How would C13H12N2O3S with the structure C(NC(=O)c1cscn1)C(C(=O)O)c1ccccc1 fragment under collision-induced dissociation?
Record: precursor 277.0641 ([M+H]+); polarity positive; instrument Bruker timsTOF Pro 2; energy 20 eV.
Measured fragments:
-----
(103.0543 0.203) <C8H7+>
(111.9860 0.267) <C4H2NOS+>
(131.0498 0.123) <C9H7O+>
(141.0124 0.487) <C5H5N2OS+>
(213.0491 0.100) <C12H9N2S+>
(231.0594 1.000) <C12H11N2OS+>
(259.0529 0.146) <C13H11N2O2S+>
-----
Ion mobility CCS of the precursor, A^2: 156.6
